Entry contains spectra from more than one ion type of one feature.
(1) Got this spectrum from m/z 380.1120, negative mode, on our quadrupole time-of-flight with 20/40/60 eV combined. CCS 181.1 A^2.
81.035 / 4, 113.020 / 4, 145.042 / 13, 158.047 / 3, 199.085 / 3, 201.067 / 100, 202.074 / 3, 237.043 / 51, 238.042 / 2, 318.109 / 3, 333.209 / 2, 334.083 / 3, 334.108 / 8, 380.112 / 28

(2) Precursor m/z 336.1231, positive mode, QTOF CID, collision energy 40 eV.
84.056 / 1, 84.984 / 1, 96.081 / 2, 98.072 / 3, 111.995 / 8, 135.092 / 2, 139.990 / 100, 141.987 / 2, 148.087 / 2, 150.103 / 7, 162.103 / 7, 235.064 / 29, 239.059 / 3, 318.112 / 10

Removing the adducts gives 335.1138 from 380.1120 as [M+HCOO]-, 335.1158 from 336.1231 as [M+H]+.
Formula	C15H18ClN5O2
Fragments	from the [M+H]+ precursor, 318.112 C15H17ClN5O+, 235.064 C12H12ClN2O+, 150.103 C8H12N3+, 139.990 C6H3ClNO+, 111.995 C5H3ClN+
Smiles	Cn1cnnc1CC1(O)CCCN(C(=O)c2ccncc2Cl)C1
